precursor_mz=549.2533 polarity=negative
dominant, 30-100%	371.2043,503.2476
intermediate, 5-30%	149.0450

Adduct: [M+HCOO]-
Formula: C24H40O11
Precursor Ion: C25H41O13-
Fragments: 503.2476 C24H39O11-; 371.2043 C19H31O7-; 149.0450 C5H9O5-
Class: Fatty acyl glycosides
Np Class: Terpenoids > Apocarotenoids
Smiles: CC1=CC(=O)CC(C)(C)C1CCC(C)OC1OC(COC2OCC(O)C(O)C2O)C(O)C(O)C1O
Name: 2-Cyclohexen-1-one, 3,5,5-trimethyl-4-(3-((6-O-beta-D-xylopyranosyl-beta-D-glucopyranosyl)oxy)butyl)-
Main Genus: Salacia
Instrument: Orbitrap ID-X
Collision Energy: NCE 20%
